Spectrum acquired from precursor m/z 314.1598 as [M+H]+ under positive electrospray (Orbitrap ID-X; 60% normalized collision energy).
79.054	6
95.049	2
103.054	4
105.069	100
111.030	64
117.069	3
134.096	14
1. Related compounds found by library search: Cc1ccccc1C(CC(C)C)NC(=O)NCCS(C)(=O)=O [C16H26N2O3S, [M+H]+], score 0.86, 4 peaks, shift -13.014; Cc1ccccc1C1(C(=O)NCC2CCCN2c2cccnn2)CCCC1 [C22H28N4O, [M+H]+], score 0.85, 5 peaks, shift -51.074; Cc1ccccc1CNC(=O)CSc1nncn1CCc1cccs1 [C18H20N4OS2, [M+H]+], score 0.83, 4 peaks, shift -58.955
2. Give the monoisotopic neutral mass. 313.1539
3. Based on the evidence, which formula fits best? C16H19N5O2
4. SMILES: CC(C)n1ncnc1N1C(=O)CN(CCc2ccccc2)C1=O
